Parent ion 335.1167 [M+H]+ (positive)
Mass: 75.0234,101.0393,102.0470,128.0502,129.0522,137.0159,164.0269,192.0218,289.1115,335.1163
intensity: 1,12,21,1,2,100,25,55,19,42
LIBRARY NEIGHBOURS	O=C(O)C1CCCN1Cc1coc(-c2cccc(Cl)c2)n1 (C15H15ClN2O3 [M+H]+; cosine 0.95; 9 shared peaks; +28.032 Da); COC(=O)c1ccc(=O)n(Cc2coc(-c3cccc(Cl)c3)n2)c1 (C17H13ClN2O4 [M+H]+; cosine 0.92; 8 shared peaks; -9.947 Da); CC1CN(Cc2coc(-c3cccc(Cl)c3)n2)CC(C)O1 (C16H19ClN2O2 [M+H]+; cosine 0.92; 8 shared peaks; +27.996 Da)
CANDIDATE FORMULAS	C17H19ClN2O3 (+3.0 ppm), C10H21F2N2O6P (-3.3 ppm), C15H16ClFN6 (-4.4 ppm); 81 CHNOPSFCl formulas within 10 ppm
FORMULA	C17H19ClN2O3
PRECURSOR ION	C17H20ClN2O3+
FRAGMENTS	289.1115 C16H18ClN2O+, 192.0218 C10H7ClNO+, 164.0269 C9H7ClN+
RDBE	9
GROUPS	carboxylic acid; tertiary amine; benzene ring; piperidine; aryl chloride
SMILES	C1(C)CCCC(C(=O)O)N1Cc1coc(-c2cccc(Cl)c2)n1
NAME	rac-(2R,6R)-1-{[2-(3-chlorophenyl)-1,3-oxazol-4-yl]methyl}-6-methylpiperidine-2-carboxylic acid
INSTRUMENT	Bruker timsTOF Pro 2
COLLISION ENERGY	20/40/60 eV combined
CCS	179.6
